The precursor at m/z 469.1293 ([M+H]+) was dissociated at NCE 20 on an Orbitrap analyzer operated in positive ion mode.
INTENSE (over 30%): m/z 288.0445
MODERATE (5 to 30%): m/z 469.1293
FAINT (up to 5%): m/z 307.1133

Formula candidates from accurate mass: C21H17F5N4O3 (-0.1 ppm), C19H28ClF2N2O3PS (+1.2 ppm), C16H29ClF3N2O4PS (-1.3 ppm), C16H30ClFO10S (-2.6 ppm), C20H23Cl2FN6O2 (-5.0 ppm); 182 CHNOPSFCl formulas within 5 ppm
Molecular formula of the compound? C21H17F5N4O3
Does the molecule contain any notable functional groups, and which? benzene ring, pyridine, pyrimidine, trifluoromethyl, aryl fluoride
Tentative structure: C1CN(C)c2cc(OCc3cc(F)c(Oc4ccc(C(F)(F)F)nc4)c(F)c3)nc(=O)n2C1
What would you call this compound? Lp-PLA2-IN-1
